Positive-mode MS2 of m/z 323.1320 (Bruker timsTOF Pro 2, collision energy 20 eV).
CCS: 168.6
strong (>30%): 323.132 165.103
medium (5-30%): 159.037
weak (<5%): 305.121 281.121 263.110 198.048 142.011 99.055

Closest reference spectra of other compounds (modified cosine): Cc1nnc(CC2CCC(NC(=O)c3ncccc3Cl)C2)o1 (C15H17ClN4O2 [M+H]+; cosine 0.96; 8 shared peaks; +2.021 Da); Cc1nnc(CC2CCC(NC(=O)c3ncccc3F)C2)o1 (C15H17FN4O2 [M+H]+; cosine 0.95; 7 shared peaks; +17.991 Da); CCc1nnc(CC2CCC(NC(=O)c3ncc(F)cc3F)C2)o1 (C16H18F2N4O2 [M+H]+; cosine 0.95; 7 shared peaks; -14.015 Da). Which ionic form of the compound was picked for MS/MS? [M+H]+. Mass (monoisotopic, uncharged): 322.1241. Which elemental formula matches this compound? C15H16F2N4O2. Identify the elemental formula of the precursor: C15H17F2N4O2+. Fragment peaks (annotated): 159.037 C6H5F2N2O+, 99.055 C4H7N2O+. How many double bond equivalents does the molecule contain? 9. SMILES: Cc1nnc(CC2CCC(NC(=O)c3ncc(F)cc3F)C2)o1.
